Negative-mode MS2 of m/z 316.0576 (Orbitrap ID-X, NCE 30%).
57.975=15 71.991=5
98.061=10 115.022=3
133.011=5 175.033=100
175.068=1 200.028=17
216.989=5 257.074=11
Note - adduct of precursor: [M-H]-. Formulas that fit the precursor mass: C12H11ClF3N5 (-2.0 ppm), C15H15N3OS2 (-2.5 ppm), C8H17Cl2N5O4 (-2.8 ppm), C7H8F5N7O2 (-3.4 ppm), C15H7N7O2 (-3.9 ppm); 33 CHNOPSFCl formulas within 5 ppm. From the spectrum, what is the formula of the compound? C15H15N3OS2. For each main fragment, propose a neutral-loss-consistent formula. 216.989 C10H5N2S2-, 175.033 C9H7N2S-, 98.061 C5H8NO-, 71.991 C2H2NS-, 57.975 CNS-. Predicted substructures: amide; benzene ring; thiazole. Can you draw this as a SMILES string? O=C(NC(=S)Nc1nc(-c2ccccc2)cs1)C1CCC1. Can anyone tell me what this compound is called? N-[(4-phenyl-1,3-thiazol-2-yl)carbamothioyl]cyclobutanecarboxamide.
